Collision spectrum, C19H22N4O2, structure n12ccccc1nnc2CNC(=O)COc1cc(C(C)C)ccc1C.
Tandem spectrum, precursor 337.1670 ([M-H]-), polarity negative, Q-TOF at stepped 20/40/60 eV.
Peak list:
         m/z        Abund   annotation
--------------------------------------
     118.041         27.4      C6H4N3-
     133.065          2.6       C9H9O-
     134.073          4.8      C7H8N3-
     149.097        100.0     C10H13O-
     172.039         11.8
     187.062          3.2     C9H7N4O-
     188.046          3.7    C9H6N3O2-
     190.124          4.1    C12H16NO-
     279.163         21.9    C17H19N4-
     307.157          4.7   C18H19N4O-
     319.157          2.1   C19H19N4O-
     337.168         44.1  C19H21N4O2-
Ion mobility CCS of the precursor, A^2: 180.0
